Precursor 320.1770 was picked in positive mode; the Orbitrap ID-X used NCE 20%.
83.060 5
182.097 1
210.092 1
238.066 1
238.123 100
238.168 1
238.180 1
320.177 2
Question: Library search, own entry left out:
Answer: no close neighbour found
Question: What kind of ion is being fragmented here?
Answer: [M+H]+
Question: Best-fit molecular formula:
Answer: C20H21N3O
Question: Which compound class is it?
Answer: Benzene and substituted derivatives / Diphenylmethanes
Question: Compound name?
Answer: Imidafenacin
Question: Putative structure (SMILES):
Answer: Cc1nccn1CCC(C(N)=O)(c1ccccc1)c1ccccc1
